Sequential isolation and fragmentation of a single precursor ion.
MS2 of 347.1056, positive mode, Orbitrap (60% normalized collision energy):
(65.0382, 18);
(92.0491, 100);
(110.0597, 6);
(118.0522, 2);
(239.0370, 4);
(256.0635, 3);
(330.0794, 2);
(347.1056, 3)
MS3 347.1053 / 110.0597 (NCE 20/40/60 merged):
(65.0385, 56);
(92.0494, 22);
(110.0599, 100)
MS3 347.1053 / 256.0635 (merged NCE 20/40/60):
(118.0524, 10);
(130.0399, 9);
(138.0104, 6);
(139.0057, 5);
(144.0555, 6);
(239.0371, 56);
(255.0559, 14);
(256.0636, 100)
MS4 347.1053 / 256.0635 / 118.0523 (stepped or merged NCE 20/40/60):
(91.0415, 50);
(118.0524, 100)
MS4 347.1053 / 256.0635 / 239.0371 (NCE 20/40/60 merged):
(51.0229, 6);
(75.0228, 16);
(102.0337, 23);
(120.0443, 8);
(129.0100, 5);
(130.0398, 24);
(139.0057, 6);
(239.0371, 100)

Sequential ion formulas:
C20H16ClN4+, minus C6H5N gives C14H11ClN3+, minus H3N gives C14H8ClN2+
Q: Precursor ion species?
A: [M+H]+
Q: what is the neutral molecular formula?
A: C20H15ClN4
Q: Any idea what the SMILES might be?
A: Clc1ccc(-c2nc(NCc3cccnc3)c3ccccc3n2)cc1
